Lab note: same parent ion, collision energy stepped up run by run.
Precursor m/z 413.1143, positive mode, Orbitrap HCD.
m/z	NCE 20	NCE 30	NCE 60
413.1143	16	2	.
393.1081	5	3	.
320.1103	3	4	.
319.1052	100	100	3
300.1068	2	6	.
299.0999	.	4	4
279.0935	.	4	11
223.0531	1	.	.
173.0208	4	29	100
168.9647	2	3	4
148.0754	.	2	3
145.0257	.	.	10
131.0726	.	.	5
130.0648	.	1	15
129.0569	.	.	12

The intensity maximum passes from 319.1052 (C17H14F3N2O+) at low energy to 173.0208 (C8H4F3O+) at high energy.
- Adduct: [M+H]+
- Can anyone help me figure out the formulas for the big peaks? 319.1052 C17H14F3N2O+; 173.0208 C8H4F3O+; 130.0648 C9H8N+; 129.0569 C9H7N+
- What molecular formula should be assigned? C19H19F3N2O3S
- Report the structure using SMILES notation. c1ccc(C(=O)Nc2ccc3c(c2)CCCN3S(=O)(=O)CC)c(C(F)(F)F)c1
